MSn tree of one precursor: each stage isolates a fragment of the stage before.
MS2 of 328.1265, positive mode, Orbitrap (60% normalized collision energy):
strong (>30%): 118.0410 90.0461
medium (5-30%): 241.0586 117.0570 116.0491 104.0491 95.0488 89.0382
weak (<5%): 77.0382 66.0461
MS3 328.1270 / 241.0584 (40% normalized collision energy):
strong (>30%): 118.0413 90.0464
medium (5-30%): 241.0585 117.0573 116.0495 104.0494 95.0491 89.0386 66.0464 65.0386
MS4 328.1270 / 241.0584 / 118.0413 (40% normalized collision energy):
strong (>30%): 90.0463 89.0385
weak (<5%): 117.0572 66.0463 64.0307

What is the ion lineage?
C15H17F3N3O2+, minus C4H9NO gives C11H8F3N2O+
What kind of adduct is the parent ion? [M+H]+. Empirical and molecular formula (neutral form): C15H16F3N3O2. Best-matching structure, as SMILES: FC(F)(F)Cc1noc(-c2cccc(CNC3CCOC3)c2)n1.
